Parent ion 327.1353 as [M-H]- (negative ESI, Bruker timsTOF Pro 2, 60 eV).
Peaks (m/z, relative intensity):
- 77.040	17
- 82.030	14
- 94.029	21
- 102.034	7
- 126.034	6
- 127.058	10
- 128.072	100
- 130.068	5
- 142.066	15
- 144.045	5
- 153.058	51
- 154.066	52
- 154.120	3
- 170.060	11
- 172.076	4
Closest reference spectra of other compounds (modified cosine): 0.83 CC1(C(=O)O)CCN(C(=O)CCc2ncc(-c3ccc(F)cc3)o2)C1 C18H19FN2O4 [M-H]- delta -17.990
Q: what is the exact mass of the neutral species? 328.1423
Formulas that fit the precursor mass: C18H20N2O4 (+0.8 ppm), C13H20F4N2O3 (+4.8 ppm), C11H17FN8O3 (+5.5 ppm), C12H25ClN2O6 (+7.5 ppm), C18H21ClN4 (-8.8 ppm); 51 CHNOPSFCl formulas within 10 ppm
Assigned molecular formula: C18H20N2O4
For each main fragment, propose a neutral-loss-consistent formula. 154.066 C11H8N-, 153.058 C8H9O3-, 128.072 C6H10NO2-, 94.029 C5H4NO-, 77.040 C6H5-
What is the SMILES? O=C(O)C1CCCN(C(=O)CCc2ncc(-c3ccccc3)o2)C1
